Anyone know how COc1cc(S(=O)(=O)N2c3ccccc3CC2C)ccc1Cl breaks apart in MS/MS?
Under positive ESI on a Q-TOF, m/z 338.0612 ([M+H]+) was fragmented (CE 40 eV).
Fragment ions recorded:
133.088=49 (C9H11N+)
132.091=3
132.081=3 (C9H10N+)
118.065=100 (C8H8N+)
91.055=5 (C7H7+)
